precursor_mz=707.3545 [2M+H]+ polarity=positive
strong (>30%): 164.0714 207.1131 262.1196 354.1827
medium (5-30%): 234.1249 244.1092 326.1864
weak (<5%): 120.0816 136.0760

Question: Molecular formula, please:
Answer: C20H23N3O3
Question: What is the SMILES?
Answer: Cc1ccccc1C1C(=O)NCCN1C(=O)c1cc(O)nc(C(C)C)c1
Question: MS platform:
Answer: Bruker timsTOF Pro 2
Question: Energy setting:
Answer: 60 eV
Question: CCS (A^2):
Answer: 250.2
